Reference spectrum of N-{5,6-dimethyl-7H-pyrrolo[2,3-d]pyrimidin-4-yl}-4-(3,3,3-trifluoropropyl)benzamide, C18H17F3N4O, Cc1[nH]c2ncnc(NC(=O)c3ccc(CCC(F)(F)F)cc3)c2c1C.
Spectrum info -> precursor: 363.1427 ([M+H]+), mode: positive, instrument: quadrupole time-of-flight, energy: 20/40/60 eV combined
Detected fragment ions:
83.0290:2 109.0451:72 119.0607:3 146.0717:24[C8H8N3+] 164.0823:6 173.0577:10[C9H8F3+] 201.0531:92[C10H8F3O+] 345.1325:3[C18H16F3N4+] 363.1436:100[C18H18F3N4O+]
